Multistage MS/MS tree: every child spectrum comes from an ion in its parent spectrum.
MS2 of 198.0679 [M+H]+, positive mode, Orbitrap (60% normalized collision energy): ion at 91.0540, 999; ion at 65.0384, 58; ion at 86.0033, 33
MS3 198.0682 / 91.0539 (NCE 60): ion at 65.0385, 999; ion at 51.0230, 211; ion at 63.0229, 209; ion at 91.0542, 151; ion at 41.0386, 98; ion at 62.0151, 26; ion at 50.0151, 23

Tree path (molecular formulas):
C10H13ClNO+, minus C3H6ClNO gives C7H7+
FORMULA	C10H12ClNO
SMILES	O=C(CCCl)NCc1ccccc1
NAME	Beclamide
